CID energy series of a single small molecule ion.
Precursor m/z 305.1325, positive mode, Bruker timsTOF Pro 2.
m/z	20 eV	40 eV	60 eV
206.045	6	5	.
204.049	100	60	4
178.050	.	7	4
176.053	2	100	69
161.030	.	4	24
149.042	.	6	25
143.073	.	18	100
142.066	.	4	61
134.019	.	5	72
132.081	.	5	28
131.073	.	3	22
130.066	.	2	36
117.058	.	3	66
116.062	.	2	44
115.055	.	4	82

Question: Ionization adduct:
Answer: [M+H]+
Question: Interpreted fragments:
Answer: 204.049 C11H10NOS+, 176.053 C10H10NS+, 161.030 C9H7NS+
Question: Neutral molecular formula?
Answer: C16H20N2O2S
Question: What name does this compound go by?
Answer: 4,5-dimethyl-N-(oxan-4-yl)-2-(1H-pyrrol-1-yl)thiophene-3-carboxamide
Question: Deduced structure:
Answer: c1cccn1-c1sc(C)c(C)c1C(=O)NC1CCOCC1
